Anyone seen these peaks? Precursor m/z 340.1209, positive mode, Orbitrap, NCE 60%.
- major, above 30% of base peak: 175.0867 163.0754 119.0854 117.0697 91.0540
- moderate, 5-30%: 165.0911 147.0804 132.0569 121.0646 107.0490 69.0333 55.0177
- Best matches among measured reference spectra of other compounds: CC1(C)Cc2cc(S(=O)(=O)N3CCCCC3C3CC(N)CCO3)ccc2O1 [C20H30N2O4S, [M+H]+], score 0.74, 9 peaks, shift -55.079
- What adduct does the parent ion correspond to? [M+H]+
- Candidate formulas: C16H21NO5S (-1.2 ppm), C14H15F2N5O3 (-2.0 ppm), C13H22FNO6S (-4.6 ppm), C9H18F5N5OS (-4.7 ppm), C20H13N5O (+4.8 ppm); 32 CHNOPSFCl formulas within 5 ppm
- what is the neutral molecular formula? C16H21NO5S
- Which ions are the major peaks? 119.0854 C9H11+, 117.0697 C9H9+, 91.0540 C7H7+
- Diagnostic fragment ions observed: 91.0540 = benzyl/tropylium
- SMILES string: C1CN(S(=O)(=O)c2ccc3c(c2)CC(C)(C)O3)C(C)C1C(=O)O
